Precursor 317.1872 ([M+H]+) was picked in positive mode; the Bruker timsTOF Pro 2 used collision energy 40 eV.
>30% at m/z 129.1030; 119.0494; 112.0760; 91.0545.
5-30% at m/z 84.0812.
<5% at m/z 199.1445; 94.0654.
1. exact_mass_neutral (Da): 316.1787
2. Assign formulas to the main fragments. 119.0494 C8H7O+; 112.0760 C6H10NO+; 91.0545 C7H7+
3. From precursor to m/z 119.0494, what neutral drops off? C10H18N2O2
4. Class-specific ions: 91.0545 = benzyl/tropylium, 84.0812 = tetrahydropyridinium (piperidine type)
5. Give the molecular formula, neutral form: C18H24N2O3
6. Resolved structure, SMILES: CC(C)C(=O)N1CCC(C(=O)NC2COc3ccccc32)CC1
